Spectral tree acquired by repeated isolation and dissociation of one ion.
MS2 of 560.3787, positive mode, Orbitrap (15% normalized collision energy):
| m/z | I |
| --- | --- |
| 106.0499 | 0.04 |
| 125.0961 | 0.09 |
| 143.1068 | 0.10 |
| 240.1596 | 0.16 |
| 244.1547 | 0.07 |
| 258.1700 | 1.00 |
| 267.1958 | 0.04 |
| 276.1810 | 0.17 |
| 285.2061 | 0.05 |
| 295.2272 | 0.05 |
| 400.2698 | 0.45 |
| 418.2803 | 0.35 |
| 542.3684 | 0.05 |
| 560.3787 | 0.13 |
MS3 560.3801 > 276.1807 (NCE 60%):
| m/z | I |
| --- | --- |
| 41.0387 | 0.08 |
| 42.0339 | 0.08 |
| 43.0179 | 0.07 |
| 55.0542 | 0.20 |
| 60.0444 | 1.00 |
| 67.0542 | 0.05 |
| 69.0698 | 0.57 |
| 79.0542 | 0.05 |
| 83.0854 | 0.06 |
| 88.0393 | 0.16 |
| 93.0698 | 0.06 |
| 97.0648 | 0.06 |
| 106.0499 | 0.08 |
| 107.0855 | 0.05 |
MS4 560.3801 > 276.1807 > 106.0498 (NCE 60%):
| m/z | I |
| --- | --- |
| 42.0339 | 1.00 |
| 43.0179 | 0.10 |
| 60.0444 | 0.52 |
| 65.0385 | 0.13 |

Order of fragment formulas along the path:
C29H54NO9+ -(C16H28O4)-> C13H26NO5+ -(C10H18O2)-> C3H8NO3+
{"adduct": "[M+H]+", "formula": "C29H53NO9", "class": "Carboxylic acids and derivatives / Amino acids, peptides, and analogues", "smiles": "CC(C)CCCCC(CC(=O)NC(CO)C(=O)O)OC(=O)CC(CCC(C)C)OC(=O)CC(O)CCC(C)C", "name": "3-hydroxy-2-[3-[3-(3-hydroxy-6-methylheptanoyl)oxy-6-methylheptanoyl]oxy-8-methylnonanoyl]amino]propanoic acid"}
